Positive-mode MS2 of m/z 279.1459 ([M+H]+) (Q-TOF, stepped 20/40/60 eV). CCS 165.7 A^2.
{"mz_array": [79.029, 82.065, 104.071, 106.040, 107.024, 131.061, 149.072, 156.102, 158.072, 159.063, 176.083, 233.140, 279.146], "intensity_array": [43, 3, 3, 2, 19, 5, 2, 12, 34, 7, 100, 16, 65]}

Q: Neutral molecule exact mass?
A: 278.1379
Q: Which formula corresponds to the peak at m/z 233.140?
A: C12H17N4O+
Q: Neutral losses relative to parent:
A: CH2O2 (formic acid (or H2O + CO)) to 233.140
Q: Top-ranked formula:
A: C13H18N4O3
Q: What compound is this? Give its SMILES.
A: CCN(CC(=O)O)C1CC(NC(=O)c2cnccn2)C1
